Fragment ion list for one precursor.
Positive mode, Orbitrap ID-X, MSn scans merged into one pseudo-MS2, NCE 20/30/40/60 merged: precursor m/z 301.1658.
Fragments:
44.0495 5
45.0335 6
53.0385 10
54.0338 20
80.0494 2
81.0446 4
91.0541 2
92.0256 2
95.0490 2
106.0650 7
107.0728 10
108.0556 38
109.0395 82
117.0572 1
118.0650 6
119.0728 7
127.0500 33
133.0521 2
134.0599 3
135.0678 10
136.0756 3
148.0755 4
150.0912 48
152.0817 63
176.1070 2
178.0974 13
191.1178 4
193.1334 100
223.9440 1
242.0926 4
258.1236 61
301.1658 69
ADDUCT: [M+H]+
FORMULA: C16H20N4O2
SMILES: COc1cccc(N2CCN(C(=O)c3[nH]ncc3C)CC2)c1
